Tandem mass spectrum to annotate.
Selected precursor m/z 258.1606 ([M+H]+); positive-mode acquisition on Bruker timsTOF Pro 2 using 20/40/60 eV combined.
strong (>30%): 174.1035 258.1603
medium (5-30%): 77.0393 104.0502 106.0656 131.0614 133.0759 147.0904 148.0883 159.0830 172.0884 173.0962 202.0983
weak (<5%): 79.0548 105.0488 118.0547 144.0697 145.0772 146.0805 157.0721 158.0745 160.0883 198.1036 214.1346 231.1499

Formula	C15H19N3O
Smiles	Cc1cc(C)c(C#N)c(N2CCOC(C3CC3)C2)n1
